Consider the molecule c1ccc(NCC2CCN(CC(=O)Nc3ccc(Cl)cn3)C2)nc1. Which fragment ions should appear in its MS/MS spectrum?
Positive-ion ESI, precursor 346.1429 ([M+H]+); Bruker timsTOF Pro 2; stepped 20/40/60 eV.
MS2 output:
346.143 (100, C17H21ClN5O+), 96.081 (55, C6H10N+), 147.093 (45, C9H11N2+), 190.134 (29, C11H16N3+), 169.017 (17, C7H6ClN2O+), 107.061 (16, C6H7N2+), 132.069 (11, C8H8N2+), 141.022 (11, C6H6ClN2+), 78.034 (10, C5H4N+), 159.092 (9, C10H11N2+), 124.076 (6, C7H10NO+), 178.135 (6, C10H16N3+), 84.081 (4, C5H10N+), 119.061 (4, C7H7N2+), 161.108 (3, C10H13N2+)
